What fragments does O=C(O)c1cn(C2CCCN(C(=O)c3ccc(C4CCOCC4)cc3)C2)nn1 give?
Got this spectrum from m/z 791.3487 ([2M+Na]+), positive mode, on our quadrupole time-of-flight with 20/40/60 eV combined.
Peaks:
Mz: [189.0902, 333.0957, 335.1716, 351.1679]
abundance: [5, 9, 100, 5]
